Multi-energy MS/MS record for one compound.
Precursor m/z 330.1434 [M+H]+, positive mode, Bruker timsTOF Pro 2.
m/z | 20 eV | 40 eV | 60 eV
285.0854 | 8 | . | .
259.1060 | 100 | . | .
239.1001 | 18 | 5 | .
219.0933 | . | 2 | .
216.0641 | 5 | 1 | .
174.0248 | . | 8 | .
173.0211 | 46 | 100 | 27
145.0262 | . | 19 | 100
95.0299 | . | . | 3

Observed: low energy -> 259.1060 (C12H14F3N2O+) base peak; high energy -> 145.0262 (C7H4F3+) base peak.
- Main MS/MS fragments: 259.1060 C12H14F3N2O+; 173.0211 C8H4F3O+; 145.0262 C7H4F3+
- What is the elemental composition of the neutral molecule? C15H18F3N3O2
- Resolved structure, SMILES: CCNC(=O)N1CCN(C(=O)c2ccccc2C(F)(F)F)CC1
